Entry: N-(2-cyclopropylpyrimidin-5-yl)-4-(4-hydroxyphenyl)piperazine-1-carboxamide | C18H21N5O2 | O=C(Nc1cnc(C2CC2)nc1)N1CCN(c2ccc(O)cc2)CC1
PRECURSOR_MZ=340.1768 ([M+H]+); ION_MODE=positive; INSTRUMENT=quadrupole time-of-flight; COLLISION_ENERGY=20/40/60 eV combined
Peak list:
106.0403 / 26
107.0609 / 28
134.0353 / 181
136.0761 / 51
162.0667 / 999
179.1184 / 370
CCS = 193.3
